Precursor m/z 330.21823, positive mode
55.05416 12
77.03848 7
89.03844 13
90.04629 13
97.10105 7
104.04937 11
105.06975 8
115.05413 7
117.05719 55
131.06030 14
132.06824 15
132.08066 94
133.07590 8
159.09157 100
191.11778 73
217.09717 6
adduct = [M+H]+
candidate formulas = C19H27N3O2 (+1.9 ppm), C9H25F2N9O2 (+3.1 ppm), C17H32NO3P (-3.1 ppm), C16H31ClF3N (+3.8 ppm); 12 CHNOPSFCl formulas within 5 ppm
formula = C19H27N3O2
groups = methoxy, urea, benzene ring, indole
smiles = COCCn1cc(NC(=O)NC2CCCCC2C)c2ccccc21
instrument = Orbitrap ID-X, MSn scans merged into one pseudo-MS2
collision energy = merged NCE 20/30/40/60
